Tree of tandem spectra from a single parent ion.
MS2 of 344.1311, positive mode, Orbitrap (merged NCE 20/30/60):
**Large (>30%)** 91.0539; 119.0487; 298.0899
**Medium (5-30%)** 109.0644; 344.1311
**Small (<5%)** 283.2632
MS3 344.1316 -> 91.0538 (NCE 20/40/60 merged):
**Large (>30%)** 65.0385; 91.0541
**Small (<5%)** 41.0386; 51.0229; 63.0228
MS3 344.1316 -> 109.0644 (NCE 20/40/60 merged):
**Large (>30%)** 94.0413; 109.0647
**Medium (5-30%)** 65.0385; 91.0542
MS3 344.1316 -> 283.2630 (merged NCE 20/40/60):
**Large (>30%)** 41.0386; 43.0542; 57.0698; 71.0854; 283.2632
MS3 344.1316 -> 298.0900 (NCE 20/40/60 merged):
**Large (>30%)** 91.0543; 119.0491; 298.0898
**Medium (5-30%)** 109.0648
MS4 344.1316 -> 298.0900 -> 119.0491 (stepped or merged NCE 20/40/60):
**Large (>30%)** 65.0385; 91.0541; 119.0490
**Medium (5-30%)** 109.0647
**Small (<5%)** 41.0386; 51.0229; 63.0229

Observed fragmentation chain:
C19H22NO3S+ -(C12H15NO3S)-> C7H7+
C19H22NO3S+ -(C2H6O)-> C17H16NO2S+ -(C9H9NOS)-> C8H7O+
PRECURSOR_TYPE:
[M+H]+
Q: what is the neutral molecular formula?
C19H21NO3S
Any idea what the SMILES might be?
CCOC(=O)c1c(NC(=O)c2cccc(C)c2)sc2c1CCCC2
